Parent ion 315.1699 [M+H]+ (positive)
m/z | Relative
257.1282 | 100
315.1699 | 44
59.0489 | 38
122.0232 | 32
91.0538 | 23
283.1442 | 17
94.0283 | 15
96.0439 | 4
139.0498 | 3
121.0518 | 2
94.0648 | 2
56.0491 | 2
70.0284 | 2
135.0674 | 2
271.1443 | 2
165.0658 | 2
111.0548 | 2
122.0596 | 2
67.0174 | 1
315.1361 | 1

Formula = C18H22N2O3
Fragments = 257.1282 C15H17N2O2+, 122.0232 C6H4NO2+, 59.0489 C3H7O+
Diagnostic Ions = 91.0538 = benzyl/tropylium
Smiles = COCCOc1cc(C(=O)NCCCc2ccccc2)ccn1
Instrument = Orbitrap ID-X
Collision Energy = merged NCE 20/30/60
